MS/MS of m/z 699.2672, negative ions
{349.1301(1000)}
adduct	[2M-H]-
formula	C19H18N4O3
fragments	349.1301 C19H17N4O3-
instrument	Bruker timsTOF Pro 2
collision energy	40 eV
ccs	270.8
